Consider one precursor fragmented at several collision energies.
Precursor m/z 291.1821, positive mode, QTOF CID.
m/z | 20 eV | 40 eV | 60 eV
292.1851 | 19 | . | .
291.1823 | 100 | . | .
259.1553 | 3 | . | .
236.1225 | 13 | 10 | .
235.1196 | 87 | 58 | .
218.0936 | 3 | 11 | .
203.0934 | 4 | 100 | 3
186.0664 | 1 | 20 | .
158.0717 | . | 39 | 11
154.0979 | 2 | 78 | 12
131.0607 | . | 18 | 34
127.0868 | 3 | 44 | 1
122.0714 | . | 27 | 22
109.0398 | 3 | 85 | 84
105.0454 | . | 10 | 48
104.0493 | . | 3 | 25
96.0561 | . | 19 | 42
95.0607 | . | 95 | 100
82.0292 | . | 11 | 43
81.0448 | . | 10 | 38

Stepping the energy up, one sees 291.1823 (C15H23N4O2+) lose its lead to 95.0607 (C5H7N2+).
{"adduct": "[M+H]+", "fragments": "235.1196 C11H15N4O2+; 218.0936 C11H12N3O2+; 203.0934 C10H11N4O+; 186.0664 C10H8N3O+; 158.0717 C9H8N3+; 154.0979 C7H12N3O+; 131.0607 C8H7N2+; 127.0868 C6H11N2O+", "formula": "C15H22N4O2", "smiles": "COCCn1cc(C2C(C#N)CC(=O)N2C(C)(C)C)cn1", "name": "(2R,3R)-1-tert-butyl-2-[1-(2-methoxyethyl)-1H-pyrazol-4-yl]-5-oxopyrrolidine-3-carbonitrile"}
